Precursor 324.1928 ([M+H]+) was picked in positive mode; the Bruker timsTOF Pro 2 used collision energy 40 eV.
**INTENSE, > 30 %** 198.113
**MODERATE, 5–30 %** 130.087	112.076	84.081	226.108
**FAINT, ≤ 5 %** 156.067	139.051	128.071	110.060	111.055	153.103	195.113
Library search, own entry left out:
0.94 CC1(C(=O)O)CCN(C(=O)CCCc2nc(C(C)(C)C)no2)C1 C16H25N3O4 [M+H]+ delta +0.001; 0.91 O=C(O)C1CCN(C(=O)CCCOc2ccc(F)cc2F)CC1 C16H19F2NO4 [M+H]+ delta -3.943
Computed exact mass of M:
323.1845
Determine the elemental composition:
C16H25N3O4
Annotate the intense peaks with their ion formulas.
198.113 C10H16NO3+, 130.087 C6H12NO2+, 112.076 C6H10NO+
Which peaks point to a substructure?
84.081 = tetrahydropyridinium (piperidine type)
Unsaturation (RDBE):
6
functional_groups:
carboxylic acid; amide; piperidine
Give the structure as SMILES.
CC(C)(C)c1noc(CCCC(=O)N2CCC(C(=O)O)CC2)n1
